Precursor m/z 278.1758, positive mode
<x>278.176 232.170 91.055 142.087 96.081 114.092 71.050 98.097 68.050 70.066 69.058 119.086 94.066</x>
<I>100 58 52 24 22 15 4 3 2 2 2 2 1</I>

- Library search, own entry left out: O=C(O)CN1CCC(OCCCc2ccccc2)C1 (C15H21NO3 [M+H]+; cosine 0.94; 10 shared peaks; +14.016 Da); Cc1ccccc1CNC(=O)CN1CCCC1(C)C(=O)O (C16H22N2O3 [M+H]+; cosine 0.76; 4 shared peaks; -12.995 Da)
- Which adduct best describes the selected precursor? [M+H]+
- Candidate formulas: C9H23N7OS (+0.2 ppm), C13H24FNO4 (-1.5 ppm), C16H23NO3 (+2.6 ppm), C10H24N5O2P (+6.4 ppm), C9H20FN7O2 (+8.2 ppm); 9 CHNOPSFCl formulas within 10 ppm
- Deduce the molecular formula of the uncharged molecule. C16H23NO3
- MS2 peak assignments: 232.170 C15H22NO+; 142.087 C7H12NO2+; 91.055 C7H7+
- Which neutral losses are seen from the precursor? CH2O2 (formic acid (or H2O + CO)) to 232.170
- Structure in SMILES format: CC(C(=O)O)N1CCC(OCCCc2ccccc2)C1
- MS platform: Bruker timsTOF Pro 2
- Which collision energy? stepped 20/40/60 eV
- Collision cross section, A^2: 162.3
